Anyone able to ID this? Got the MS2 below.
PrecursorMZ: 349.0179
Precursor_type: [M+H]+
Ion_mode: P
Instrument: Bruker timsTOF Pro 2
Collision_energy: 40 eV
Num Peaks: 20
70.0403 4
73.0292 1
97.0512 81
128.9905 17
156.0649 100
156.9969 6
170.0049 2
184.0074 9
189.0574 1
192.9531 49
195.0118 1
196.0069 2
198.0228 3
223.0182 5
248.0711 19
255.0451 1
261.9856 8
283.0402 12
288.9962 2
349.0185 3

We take [M+H]+, so the intact neutral weighs 349.0179 - 1.0073 = 348.0106 Da.
Taking C11H10ClFN4O4S from the 141 candidates at 10 ppm (+3.1 ppm error, RDBE 8).
Consistent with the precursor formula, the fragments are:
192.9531 C6H3ClFO2S+, loss of C5H8N4O2
128.9905 C6H3ClF+, loss of C5H8N4O4S
97.0512 C3H5N4+, loss of C8H6ClFO4S
70.0403 C2H4N3+, loss of C9H7ClFNO4S
Assigned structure COC(=O)Cn1cnc(NS(=O)(=O)c2ccc(F)c(Cl)c2)n1; molecular formula C11H10ClFN4O4S.
